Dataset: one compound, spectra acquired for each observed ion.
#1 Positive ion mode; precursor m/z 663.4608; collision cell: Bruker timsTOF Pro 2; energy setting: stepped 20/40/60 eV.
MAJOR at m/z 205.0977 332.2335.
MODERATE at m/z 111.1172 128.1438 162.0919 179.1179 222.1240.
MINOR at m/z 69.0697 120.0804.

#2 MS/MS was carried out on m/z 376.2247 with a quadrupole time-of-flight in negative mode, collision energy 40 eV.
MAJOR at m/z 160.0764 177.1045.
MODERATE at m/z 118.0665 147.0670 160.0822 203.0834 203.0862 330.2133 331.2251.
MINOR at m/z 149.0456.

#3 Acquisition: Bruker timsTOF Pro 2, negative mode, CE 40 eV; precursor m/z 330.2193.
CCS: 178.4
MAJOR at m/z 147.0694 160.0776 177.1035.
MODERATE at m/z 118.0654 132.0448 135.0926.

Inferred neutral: 331.2268 from 663.4608 as [2M+H]+, 331.2265 from 376.2247 as [M+HCOO]-, 331.2266 from 330.2193 as [M-H]-
What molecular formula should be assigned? C19H29N3O2. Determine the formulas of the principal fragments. from the [2M+H]+ precursor, 332.2335 C19H30N3O2+; 222.1240 C11H16N3O2+; 205.0977 C11H13N2O2+; 162.0919 C10H12NO+; 128.1438 C8H18N+. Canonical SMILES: CC(=O)Nc1ccc(CCNC(=O)NC2CC(C)CC(C)C2)cc1.
